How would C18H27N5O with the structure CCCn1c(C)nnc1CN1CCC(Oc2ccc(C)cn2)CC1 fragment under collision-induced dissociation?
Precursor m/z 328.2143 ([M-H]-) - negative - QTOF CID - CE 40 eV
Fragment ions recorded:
major (over 30%): 153.129; 252.198. moderate (5 to 30%): 98.061 [C5H8NO-]; 122.037; 128.072; 234.189; 264.196.
